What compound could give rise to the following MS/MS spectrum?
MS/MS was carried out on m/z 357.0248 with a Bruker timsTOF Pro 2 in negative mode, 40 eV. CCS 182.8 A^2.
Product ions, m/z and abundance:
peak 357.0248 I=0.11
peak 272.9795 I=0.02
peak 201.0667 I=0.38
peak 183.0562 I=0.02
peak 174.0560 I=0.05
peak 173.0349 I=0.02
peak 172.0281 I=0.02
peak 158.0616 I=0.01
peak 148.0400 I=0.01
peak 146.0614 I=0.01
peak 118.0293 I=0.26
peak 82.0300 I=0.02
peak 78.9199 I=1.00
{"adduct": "[M-H]-", "formula": "C17H15BrN2O2", "smiles": "O=C(Nc1cccc(C(=O)NC2CC2)c1)c1cccc(Br)c1", "name": "3-bromo-N-[3-(cyclopropylcarbamoyl)phenyl]benzamide"}
